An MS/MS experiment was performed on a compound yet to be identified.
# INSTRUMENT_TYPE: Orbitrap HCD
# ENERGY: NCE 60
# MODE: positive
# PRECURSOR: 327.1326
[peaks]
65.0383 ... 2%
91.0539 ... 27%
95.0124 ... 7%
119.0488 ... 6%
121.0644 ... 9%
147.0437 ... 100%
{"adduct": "[M+H]+", "neutral_mass": "326.1267", "precursor_ion": "C18H19N2O4+", "fragments": "147.0437 C9H7O2+; 121.0644 C8H9O+; 119.0488 C8H7O+; 91.0539 C7H7+", "diagnostic_ions": "121.0644 = methoxybenzyl, 91.0539 = benzyl/tropylium", "formula": "C18H18N2O4", "rdbe": "11", "groups": "methoxy; urea; benzene ring; furan", "smiles": "COc1ccc(CNC(=O)NCc2ccc(-c3ccco3)o2)cc1"}
